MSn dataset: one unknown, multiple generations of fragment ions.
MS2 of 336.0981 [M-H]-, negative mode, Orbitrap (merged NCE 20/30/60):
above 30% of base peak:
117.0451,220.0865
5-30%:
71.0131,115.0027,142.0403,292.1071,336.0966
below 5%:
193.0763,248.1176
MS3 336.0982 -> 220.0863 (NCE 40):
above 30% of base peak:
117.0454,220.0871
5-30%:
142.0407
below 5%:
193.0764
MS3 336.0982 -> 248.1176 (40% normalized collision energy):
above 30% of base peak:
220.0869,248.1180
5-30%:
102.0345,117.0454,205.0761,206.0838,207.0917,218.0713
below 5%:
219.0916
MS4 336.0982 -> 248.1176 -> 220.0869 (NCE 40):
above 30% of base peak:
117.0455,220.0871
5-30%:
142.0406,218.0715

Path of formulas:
C18H14N3O4- -(C4H4O4)-> C14H10N3-
C18H14N3O4- -(C2O4)-> C16H14N3- -(C2H4)-> C14H10N3-
1. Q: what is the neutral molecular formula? C18H15N3O4
2. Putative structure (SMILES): O=C(O)CC(Nc1nc(-c2ccccc2)nc2ccccc12)C(=O)O
